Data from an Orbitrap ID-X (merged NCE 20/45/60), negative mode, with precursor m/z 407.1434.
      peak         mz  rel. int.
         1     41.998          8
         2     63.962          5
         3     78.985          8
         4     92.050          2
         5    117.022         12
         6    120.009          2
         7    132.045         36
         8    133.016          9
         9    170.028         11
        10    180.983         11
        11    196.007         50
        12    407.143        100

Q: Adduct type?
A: [M-H]-
Q: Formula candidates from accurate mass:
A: C23H24N2O3S (-0.2 ppm), C31H20O (-1.8 ppm), C16H30ClN4O2PS (-2.2 ppm), C13H31ClFN4O3PS (-5.0 ppm); 83 CHNOPSFCl formulas within 5 ppm
Q: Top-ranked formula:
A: C23H24N2O3S
Q: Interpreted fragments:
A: 196.007 C8H6NO3S-; 180.983 C7H3NO3S-; 170.028 C7H8NO2S-; 132.045 C8H6NO-; 117.022 C7H3NO-; 78.985 CH3O2S-; 63.962 O2S-; 41.998 CNO-
Q: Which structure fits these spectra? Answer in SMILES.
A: c1ccc2cccc(C3CCN(C(=O)Nc4cccc(S(C)(=O)=O)c4)CC3)c2c1
